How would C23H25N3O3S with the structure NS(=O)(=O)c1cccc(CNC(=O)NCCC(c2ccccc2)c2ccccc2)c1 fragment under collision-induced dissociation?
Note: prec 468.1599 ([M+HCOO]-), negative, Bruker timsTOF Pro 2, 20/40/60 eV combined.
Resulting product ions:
+++ [above 30% of base peak]:
185.039,422.154
++ [5-30%]:
121.077,183.023,211.018
+ [below 5%]:
79.981,156.012,167.086
CCS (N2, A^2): 206.4
